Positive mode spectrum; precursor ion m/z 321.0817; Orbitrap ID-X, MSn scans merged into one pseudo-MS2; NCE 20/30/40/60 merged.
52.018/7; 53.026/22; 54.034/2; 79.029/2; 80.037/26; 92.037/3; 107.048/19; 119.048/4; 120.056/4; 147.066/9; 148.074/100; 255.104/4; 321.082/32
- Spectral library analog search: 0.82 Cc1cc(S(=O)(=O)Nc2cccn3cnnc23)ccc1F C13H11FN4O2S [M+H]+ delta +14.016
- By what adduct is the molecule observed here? [M+H]+
- Calculate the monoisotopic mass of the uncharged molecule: 320.0743
- Which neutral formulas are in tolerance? C14H13FN4O2S (+0.3 ppm), C13H20O5S2 (-2.5 ppm), C9H8F4N8O (-4.0 ppm); 36 CHNOPSFCl formulas within 5 ppm
- What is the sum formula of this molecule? C14H13FN4O2S
- Fragment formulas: 148.074 C7H8N4+, 147.066 C7H7N4+, 120.056 C6H6N3+, 119.048 C6H5N3+
- Unsaturation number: 10
- Functional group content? sulfonamide; benzene ring; pyridine; aryl fluoride
- Canonical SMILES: Cc1nc2c(NS(=O)(=O)c3ccc(F)c(C)c3)cccn2n1
- Chemical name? 4-FLUORO-3-METHYL-N-{2-METHYL-[1,2,4]TRIAZOLO[1,5-A]PYRIDIN-8-YL}BENZENE-1-SULFONAMIDE
